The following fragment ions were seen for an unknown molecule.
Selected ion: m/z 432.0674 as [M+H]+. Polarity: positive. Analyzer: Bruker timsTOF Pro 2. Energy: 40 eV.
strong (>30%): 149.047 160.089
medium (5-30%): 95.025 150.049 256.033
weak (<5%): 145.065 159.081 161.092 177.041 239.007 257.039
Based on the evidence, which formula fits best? C18H18BrN5O3
Proposed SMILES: COc1ccc(Br)cc1C1CCCN1C(=O)Cn1ncn2nccc2c1=O
Structure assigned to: 5-{2-[2-(5-bromo-2-methoxyphenyl)pyrrolidin-1-yl]-2-oxoethyl}-4H,5H-pyrazolo[1,5-d][1,2,4]triazin-4-one
